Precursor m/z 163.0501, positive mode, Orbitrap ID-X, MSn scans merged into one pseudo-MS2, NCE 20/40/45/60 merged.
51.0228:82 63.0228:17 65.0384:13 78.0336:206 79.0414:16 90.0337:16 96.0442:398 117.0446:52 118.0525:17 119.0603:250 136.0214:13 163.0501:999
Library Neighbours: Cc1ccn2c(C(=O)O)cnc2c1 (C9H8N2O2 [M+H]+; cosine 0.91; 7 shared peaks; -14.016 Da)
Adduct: [M+H]+
Neutral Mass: 162.0429
Candidate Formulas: C8H6N2O2 (-0.6 ppm)
Formula: C8H6N2O2
Fragments: 119.0603 C7H7N2+; 117.0446 C7H5N2+
Rdbe: 7
Groups: carboxylic acid, pyridine, imidazole
Smiles: O=C(O)c1cccc2nccn12
